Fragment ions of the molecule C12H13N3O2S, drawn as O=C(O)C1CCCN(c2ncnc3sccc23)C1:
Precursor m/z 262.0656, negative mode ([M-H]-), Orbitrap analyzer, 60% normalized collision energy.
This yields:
strong (>30%): 150.013 [C6H4N3S-]
medium (5-30%): 123.002 95.991 218.076 [C11H12N3S-]
